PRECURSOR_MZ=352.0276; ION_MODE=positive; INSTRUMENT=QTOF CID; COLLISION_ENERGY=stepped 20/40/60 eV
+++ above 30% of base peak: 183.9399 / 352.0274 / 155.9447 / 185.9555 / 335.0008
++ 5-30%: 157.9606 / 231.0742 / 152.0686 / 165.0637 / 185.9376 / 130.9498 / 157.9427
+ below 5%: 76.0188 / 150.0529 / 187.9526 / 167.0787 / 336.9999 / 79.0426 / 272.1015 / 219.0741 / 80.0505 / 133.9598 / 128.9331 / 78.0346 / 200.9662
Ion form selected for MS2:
[M+H]+
Candidate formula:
C12H13BrF3N3O
What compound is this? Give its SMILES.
c1ncc(Br)cc1C(=O)N1CC(N)CCC1C(F)(F)F
